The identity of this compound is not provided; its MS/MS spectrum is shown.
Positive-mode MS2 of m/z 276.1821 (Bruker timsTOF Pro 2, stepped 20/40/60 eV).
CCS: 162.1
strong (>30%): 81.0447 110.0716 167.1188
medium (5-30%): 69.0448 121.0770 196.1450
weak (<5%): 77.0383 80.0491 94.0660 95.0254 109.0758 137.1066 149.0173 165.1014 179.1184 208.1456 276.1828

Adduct [M+H]+ -> M = 276.1821 - 1.0073 = 275.1748 Da
10 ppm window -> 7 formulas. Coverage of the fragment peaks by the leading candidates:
C14H21N5O +0.8 ppm, 100%
C11H22FN5O2 -3.4 ppm, 96%
C12H26N3O2P -5.2 ppm, 93%
Formula C14H21N5O matches the most product ion signal (+0.8 ppm, 7 rings plus double bonds).
Peak-by-peak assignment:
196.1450 C10H18N3O+, loss of C4H4N2
167.1188 C9H15N2O+, loss of C5H7N3
165.1014 C9H13N2O+, loss of C5H9N3
121.0770 C7H9N2+, loss of C7H13N3O
110.0716 C5H8N3+, loss of C9H14N2O
81.0447 C4H5N2+, loss of C10H17N3O
69.0448 C3H5N2+, loss of C11H17N3O
The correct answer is {[(2R,3S)-2-(1-ethyl-1H-pyrazol-5-yl)oxolan-3-yl]methyl}[(1H-imidazol-2-yl)methyl]amine, C14H21N5O, SMILES C(NCC1CCOC1c1ccnn1CC)c1ncc[nH]1.
